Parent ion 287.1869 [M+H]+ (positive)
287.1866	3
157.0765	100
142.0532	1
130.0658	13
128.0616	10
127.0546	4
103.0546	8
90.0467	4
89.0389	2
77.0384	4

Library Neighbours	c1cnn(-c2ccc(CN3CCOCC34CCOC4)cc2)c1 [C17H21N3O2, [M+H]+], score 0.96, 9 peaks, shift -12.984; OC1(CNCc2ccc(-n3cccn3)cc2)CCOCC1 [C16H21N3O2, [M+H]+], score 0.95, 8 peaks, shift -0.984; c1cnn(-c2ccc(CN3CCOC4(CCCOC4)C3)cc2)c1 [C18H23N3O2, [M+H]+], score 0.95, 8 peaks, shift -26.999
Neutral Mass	286.1794
Formula	C16H22N4O
Precursor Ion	C16H23N4O+
Fragments	157.0765 C10H9N2+; 130.0658 C9H8N+; 128.0616 C10H8+; 127.0546 C10H7+; 103.0546 C8H7+; 90.0467 C7H6+; 77.0384 C6H5+
Diagnostic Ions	77.0384 = phenyl
Groups	secondary amine; tertiary amine; benzene ring; morpholine; pyrazole
Smiles	CN1CCOC(CNCc2ccc(-n3cccn3)cc2)C1
Instrument	Bruker timsTOF Pro 2
Collision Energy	stepped 20/40/60 eV
Ccs	167.9
